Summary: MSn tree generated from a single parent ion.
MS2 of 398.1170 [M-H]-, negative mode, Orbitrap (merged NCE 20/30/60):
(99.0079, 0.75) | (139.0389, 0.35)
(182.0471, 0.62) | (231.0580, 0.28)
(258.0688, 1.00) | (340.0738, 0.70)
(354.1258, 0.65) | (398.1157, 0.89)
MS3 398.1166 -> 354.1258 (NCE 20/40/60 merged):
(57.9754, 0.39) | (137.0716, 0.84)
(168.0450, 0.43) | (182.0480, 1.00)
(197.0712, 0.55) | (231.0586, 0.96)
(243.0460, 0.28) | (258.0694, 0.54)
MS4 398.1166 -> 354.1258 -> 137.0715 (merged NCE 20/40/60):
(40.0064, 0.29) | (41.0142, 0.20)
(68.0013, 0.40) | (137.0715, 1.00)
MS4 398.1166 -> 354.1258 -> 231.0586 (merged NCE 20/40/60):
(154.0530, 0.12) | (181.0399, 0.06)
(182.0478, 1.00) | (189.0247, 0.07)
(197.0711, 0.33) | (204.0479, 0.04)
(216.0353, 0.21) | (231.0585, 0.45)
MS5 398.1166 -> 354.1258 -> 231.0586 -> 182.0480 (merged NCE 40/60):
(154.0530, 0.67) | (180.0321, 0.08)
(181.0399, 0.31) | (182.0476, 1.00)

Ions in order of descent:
C20H20N3O4S- -(CO2)-> C19H20N3O2S- -(C7H9NO)-> C12H11N2OS-
1. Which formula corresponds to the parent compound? C20H21N3O4S
2. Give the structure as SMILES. COc1ccc2[nH]c(C)c(-c3csc(NC(=O)C4CC(=O)OC4(C)C)n3)c2c1
